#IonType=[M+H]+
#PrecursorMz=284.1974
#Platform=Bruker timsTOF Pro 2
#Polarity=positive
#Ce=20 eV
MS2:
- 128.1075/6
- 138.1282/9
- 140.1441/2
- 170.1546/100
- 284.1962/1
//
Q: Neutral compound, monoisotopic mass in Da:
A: 283.1896
Q: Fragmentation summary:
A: 170.1546 C10H20NO+, 138.1282 C9H16N+, 128.1075 C7H14NO+
Q: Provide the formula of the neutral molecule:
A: C14H25N3O3
Q: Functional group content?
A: methoxy, tertiary amine, pyrrolidine
Q: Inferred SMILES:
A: C(CC)C1(COC)CCCN1Cc1nc(COC)no1
